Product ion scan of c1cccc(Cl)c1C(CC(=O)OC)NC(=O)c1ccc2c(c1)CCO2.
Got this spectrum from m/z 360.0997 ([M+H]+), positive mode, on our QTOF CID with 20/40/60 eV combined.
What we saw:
mz,intensity,formula
91.0548,8,C7H7+
119.0498,7,C8H7O+
147.0452,100,C9H7O2+
164.0714,4,C9H10NO2+
360.1004,2,C19H19ClNO4+
Ion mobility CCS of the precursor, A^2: 183.9
